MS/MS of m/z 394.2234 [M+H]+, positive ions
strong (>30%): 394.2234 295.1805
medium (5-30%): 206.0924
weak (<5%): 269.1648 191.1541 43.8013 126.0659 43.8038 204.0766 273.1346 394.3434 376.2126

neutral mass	393.2165
formula	C22H27N5O2
precursor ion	C22H28N5O2+
fragments	206.0924 C10H12N3O2+
smiles	Cc1c(CC(=O)N2CCN(CCc3ccccc3)CC2)c(C)nc2cc(=O)[nH]n12
instrument	Orbitrap ID-X
collision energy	15% (normalized)
